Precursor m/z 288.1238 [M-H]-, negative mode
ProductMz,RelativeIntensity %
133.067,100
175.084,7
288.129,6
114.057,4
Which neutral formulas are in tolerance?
C16H19NO4 (-1.1 ppm), C8H21ClFN5O3 (-2.1 ppm), C14H18F3NO2 (+7.3 ppm), C12H15N7O2 (+8.1 ppm), C12H23N3OS2 (+9.8 ppm); 23 CHNOPSFCl formulas within 10 ppm
What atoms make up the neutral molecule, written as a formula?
C16H19NO4
Fragment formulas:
133.067 C9H9O-, 114.057 C5H8NO2-
Functional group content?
carboxylic acid, amide, benzene ring, pyrrolidine
Annotation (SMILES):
O=C(O)C1CCCN1C(=O)COc1ccc2c(c1)CCC2
Instrument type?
Bruker timsTOF Pro 2
CE:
20 eV
Collision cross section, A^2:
174.3
